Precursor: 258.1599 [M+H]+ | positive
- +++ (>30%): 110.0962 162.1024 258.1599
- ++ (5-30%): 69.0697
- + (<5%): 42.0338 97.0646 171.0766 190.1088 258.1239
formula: C15H19N3O
fragments: 162.1024 C9H12N3+; 110.0962 C7H12N+; 69.0697 C5H9+
groups: amide, benzene ring, imidazole
smiles: CN(C(=O)C1CCCC1)c1nc2ccccc2n1C
instrument: Orbitrap ID-X
collision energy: 20% (normalized)
